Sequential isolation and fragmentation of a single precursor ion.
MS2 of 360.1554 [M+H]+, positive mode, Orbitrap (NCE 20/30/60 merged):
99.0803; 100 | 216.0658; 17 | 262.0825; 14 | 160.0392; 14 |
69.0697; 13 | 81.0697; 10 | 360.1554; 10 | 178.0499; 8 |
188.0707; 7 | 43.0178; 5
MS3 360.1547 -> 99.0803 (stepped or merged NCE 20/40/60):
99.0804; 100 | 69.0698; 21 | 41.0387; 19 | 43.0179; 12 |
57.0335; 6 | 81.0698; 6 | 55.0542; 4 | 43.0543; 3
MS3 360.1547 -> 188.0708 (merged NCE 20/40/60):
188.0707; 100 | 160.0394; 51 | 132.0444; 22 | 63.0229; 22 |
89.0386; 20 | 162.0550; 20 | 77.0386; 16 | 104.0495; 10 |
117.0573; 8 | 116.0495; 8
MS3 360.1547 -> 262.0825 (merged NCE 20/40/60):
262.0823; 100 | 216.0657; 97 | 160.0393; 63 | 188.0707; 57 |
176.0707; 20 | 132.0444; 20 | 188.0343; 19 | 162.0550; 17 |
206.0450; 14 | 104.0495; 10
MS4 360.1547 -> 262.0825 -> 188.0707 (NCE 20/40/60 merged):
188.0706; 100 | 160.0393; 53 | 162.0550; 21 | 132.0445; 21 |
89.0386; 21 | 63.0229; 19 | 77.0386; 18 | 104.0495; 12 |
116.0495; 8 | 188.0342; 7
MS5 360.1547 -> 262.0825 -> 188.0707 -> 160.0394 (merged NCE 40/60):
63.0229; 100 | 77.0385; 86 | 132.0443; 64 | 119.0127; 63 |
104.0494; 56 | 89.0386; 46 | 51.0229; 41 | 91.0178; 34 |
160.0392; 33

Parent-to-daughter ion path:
C18H22N3O5+ -(C12H11N3O4)-> C6H11O+
C18H22N3O5+ -(C6H10O)-> C12H12N3O4+
MolecularFormula: C18H21N3O5. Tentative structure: Cc1c(C(=O)OCC2CCOCC2)nnn1-c1ccc2c(c1)OCCO2.
